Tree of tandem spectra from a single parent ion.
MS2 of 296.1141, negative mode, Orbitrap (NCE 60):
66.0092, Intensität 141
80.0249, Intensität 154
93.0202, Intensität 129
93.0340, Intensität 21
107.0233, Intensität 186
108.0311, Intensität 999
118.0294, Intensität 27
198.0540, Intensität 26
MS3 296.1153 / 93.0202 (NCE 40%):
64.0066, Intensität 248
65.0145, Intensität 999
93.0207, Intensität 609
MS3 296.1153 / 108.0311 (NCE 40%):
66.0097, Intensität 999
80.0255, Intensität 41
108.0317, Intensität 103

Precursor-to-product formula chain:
C15H14N5O2-, minus C12H12O2 gives C3H2N5-
Adduct: [M-H]-
Formula: C15H15N5O2
Smiles: CC1(C)CC(c2nc(-c3ncn[nH]3)no2)c2ccccc2O1
